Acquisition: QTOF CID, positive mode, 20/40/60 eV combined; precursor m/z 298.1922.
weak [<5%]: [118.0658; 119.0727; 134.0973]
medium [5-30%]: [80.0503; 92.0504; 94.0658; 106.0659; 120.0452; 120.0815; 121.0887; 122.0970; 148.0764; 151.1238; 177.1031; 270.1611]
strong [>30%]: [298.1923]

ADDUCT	[M+H]+
FORMULA	C18H23N3O
SMILES	CC(C)(CNC(=O)c1cc[nH]c1C1CCC1)c1cccnc1
